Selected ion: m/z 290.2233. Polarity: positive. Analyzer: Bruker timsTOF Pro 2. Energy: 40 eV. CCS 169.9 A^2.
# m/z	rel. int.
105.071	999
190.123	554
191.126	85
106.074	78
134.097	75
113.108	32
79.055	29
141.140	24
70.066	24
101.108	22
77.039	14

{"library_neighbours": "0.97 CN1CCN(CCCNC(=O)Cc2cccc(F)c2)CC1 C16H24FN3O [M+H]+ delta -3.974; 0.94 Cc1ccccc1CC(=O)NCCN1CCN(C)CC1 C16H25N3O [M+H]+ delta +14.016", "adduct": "[M+H]+", "neutral_mass": "289.2154", "formula": "C17H27N3O", "fragments": "190.123 C12H16NO+, 134.097 C9H12N+, 105.071 C8H9+", "smiles": "C1CN(CCCNC(=O)Cc2ccccc2C)CCN1C"}
